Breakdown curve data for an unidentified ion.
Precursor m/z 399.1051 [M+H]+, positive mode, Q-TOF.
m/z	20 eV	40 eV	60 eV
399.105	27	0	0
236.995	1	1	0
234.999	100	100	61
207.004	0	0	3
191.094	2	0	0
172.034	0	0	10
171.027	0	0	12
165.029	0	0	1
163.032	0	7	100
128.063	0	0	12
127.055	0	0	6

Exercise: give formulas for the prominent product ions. 234.999 C12H8ClOS+, 171.027 C11H7S+
Formula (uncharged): C20H19ClN4OS
Connectivity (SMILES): Cc1cc(C(=O)N2CCN(c3ncccn3)CC2)sc1-c1cccc(Cl)c1
